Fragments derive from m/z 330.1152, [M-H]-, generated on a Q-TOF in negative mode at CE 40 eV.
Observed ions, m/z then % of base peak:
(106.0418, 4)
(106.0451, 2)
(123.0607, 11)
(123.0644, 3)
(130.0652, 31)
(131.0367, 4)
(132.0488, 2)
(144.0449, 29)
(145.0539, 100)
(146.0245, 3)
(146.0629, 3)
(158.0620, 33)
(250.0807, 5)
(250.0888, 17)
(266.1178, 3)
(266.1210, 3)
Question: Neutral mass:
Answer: 331.1220
Question: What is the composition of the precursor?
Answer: C18H17FNO4-
Question: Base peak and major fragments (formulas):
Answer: 146.0245 C8H4NO2-; 144.0449 C9H6NO-; 130.0652 C9H8N-; 123.0607 C8H8F-; 106.0418 C7H6O-
Question: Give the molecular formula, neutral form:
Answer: C18H18FNO4
Question: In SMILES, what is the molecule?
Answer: COc1cc(CNC(=O)C(C)c2ccccc2F)ccc1C(=O)O
